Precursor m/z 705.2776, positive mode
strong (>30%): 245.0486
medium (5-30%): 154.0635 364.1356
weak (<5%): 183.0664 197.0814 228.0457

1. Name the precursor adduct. [2M+Na]+
2. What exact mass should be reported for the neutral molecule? 341.1449
3. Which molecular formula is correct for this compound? C20H23NO2S
4. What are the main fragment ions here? 228.0457 C11H11NNaOS+, 154.0635 C9H9NNa+
5. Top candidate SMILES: Cc1ccc(C)c(CS(=O)CC(=O)N2CCc3ccccc3C2)c1
6. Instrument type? Bruker timsTOF Pro 2
7. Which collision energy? 60 eV
8. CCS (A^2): 266.1
